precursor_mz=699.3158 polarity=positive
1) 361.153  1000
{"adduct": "[2M+Na]+", "neutral_mass": "338.1630", "formula": "C20H22N2O3", "instrument": "Bruker timsTOF Pro 2", "collision_energy": "40 eV", "ccs": "266.3"}
